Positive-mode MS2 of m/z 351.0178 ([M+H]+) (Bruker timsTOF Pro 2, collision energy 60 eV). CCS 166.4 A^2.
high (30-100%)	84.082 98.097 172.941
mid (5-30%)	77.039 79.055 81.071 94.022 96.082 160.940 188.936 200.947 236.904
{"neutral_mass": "350.0100", "precursor_ion": "C12H17BrFN2O2S+", "fragments": "172.941 C6H3BrF+; 98.097 C6H12N+; 96.082 C6H10N+; 94.022 C6H3F+; 84.082 C5H10N+; 81.071 C6H9+", "formula": "C12H16BrFN2O2S", "smiles": "O=S(=O)(NCC1CCCCN1)c1c(F)cccc1Br"}
